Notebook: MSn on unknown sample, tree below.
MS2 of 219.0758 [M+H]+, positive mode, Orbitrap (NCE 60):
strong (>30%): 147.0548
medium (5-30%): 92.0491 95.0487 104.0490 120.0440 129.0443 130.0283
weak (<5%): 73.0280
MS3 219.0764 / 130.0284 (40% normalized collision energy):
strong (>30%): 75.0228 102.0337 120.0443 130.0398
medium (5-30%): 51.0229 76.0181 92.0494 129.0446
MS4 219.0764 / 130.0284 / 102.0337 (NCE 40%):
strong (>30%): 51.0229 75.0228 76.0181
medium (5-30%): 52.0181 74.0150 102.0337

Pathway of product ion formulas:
C11H11N2O3+, minus C3H7NO2 gives C8H4NO+, minus CO gives C7H4N+
Chemical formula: C11H10N2O3
Is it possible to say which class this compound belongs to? Diazanaphthalenes
What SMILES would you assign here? O=C(O)CCn1cnc2ccccc2c1=O
